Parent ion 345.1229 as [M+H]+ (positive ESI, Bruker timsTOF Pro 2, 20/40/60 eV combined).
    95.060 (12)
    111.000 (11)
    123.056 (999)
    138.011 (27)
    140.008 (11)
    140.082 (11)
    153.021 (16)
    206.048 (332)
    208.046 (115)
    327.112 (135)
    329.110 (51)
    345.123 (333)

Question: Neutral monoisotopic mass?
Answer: 344.1152
Question: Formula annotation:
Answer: C16H17ClN6O
Question: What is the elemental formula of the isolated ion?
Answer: C16H18ClN6O+
Question: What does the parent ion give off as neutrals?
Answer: H2O (water) to 327.112
Question: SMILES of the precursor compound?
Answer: Cc1cn(C)nc1C(=O)NCCc1nc(-c2ccc(Cl)cc2)n[nH]1
